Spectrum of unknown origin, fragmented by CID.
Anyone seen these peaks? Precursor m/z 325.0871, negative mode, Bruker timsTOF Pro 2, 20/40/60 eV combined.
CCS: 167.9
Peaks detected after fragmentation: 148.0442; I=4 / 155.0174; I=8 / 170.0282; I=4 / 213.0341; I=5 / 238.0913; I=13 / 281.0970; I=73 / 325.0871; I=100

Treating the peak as [M-H]- leaves a neutral of 325.0871 + 1.0073 = 326.0944 Da.
Mass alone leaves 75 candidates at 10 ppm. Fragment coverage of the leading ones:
C13H24FO2PS2 +1.3 ppm, 76%
C12H12F2N6O3 +1.5 ppm, 84%
C14H18N2O5S +2.3 ppm, 100%
C12H20F2N2O2S2 +2.9 ppm, 100%
C17H14F4O2 +4.2 ppm, 72%
Candidate C14H18N2O5S preferred (+2.3 ppm, RDBE 7); candidates such as C12H20F2N2O2S2 achieve the same coverage only with more heteroatom kinds.
Fragment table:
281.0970 C13H17N2O3S-, loss of carbon dioxide (CO2)
238.0913 C12H16NO2S-, loss of C2HNO3
213.0341 C8H9N2O3S-, loss of C6H8O2
170.0282 C7H8NO2S-, loss of C7H9NO3
155.0174 C7H7O2S-, loss of C7H10N2O3
Substructure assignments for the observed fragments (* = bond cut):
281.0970 *C1CCCN(S(=O)(=O)c2ccc(C)c(C(N)=O)c2)C1
238.0913 *c1cc(S(=O)(=O)N2CCCC(*)C2)ccc1C
213.0341 *N(*)S(=O)(=O)c1ccc(C)c(C(N)=O)c1
155.0174 *c1cc(S(*)(=O)=O)ccc1C
Match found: C14H18N2O5S / Cc1ccc(S(=O)(=O)N2CCCC(C(=O)O)C2)cc1C(N)=O
